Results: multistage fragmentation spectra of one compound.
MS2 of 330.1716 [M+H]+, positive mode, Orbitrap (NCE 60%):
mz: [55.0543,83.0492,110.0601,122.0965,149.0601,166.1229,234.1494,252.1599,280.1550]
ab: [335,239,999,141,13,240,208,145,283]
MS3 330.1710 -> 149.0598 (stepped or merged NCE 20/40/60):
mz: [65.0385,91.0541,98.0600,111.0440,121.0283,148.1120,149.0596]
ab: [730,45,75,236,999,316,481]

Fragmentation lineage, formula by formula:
C16H25FNO5+ -(C7H16FNO3)-> C9H9O2+
{"formula": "C16H24FNO5", "smiles": "C1CN(C(=O)C2(F)CCOCC2)CCC1C1CCC(C(=O)O)O1"}
